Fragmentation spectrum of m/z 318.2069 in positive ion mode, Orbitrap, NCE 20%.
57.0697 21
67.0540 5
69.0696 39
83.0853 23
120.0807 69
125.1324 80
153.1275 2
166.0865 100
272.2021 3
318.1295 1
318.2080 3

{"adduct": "[M+H]+", "formula": "C19H27NO3", "class": "Organic acids and derivatives > Carboxylic acids and derivatives > Amino acids, peptides, and analogues", "smiles": "CC(C)C1CCC(C(=O)NC(Cc2ccccc2)C(=O)O)CC1", "name": "nateglinide"}
